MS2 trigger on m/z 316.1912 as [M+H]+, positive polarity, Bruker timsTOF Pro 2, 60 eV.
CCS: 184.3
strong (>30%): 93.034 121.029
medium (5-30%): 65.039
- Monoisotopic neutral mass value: 315.1834
- Neutral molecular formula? C19H25NO3
- Assigned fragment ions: 121.029 C7H5O2+; 93.034 C6H5O+; 65.039 C5H5+
- In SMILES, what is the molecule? C1CC1C1(O)CCN(C(=O)c2cccc(OC3CCCC3)c2)C1
